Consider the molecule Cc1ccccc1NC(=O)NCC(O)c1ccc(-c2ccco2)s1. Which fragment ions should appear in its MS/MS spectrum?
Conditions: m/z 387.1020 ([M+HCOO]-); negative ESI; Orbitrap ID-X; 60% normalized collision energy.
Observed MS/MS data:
dominant, > 30 %: 44.9977 84.0084 149.0058
intermediate, 5–30 %: 41.9980 56.9799 106.0655 151.0214 206.0271
